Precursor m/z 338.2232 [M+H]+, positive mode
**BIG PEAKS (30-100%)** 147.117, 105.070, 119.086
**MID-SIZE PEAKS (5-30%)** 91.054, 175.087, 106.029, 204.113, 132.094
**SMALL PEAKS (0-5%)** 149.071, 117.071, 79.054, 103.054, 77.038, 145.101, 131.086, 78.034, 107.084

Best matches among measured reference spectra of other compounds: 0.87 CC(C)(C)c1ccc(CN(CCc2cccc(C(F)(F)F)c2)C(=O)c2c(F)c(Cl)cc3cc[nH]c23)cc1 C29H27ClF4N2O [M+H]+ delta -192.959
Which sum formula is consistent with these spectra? C21H27N3O
Fragment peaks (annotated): 204.113 C11H14N3O+, 175.087 C10H11N2O+, 147.117 C11H15+, 132.094 C10H12+, 119.086 C9H11+, 106.029 C6H4NO+, 105.070 C8H9+, 91.054 C7H7+
Substructure-indicative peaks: 91.054 = benzyl/tropylium
Write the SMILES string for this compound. CC(C)c1ccc(CCN2CCN(C(=O)c3ccncc3)CC2)cc1
MS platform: Bruker timsTOF Pro 2
Energy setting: 40 eV
Collision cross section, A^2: 190.6
